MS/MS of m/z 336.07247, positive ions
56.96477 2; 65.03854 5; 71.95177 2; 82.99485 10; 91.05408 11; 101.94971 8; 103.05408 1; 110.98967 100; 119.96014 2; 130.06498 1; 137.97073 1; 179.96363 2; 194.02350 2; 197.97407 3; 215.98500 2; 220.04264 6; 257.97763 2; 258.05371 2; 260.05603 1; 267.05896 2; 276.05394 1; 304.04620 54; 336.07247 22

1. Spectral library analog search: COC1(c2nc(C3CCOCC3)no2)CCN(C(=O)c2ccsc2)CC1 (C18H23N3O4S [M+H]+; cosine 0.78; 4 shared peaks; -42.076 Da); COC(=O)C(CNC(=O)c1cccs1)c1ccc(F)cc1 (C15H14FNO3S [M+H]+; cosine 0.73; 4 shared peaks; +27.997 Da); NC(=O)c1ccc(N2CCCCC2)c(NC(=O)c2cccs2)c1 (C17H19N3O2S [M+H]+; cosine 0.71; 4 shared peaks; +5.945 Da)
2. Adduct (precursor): [M+H]+
3. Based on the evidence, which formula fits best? C16H17NO3S2
4. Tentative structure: COC(=O)c1c(NC(=O)c2cccs2)sc2c1CCC(C)C2
5. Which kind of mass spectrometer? Orbitrap ID-X, MSn scans merged into one pseudo-MS2
6. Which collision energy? NCE 20/30/40/60 merged
